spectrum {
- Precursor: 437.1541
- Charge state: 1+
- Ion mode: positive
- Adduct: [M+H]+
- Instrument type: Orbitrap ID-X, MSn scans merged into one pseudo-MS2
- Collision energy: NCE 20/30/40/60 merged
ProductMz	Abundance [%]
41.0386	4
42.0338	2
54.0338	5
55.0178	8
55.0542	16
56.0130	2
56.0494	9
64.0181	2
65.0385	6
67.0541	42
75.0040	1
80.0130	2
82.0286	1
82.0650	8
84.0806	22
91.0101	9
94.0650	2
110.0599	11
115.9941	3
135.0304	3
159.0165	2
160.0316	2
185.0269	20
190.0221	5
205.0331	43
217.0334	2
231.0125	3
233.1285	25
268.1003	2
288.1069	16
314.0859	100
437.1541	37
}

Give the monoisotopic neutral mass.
436.1471
Proposed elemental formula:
C19H19F3N6O3
What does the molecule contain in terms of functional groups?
methoxy; urea; benzene ring; pyrrolidine; trifluoromethyl
Best-matching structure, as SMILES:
COc1ccccc1NC(=O)N1CCC(COc2ccc3nnc(C(F)(F)F)n3n2)C1
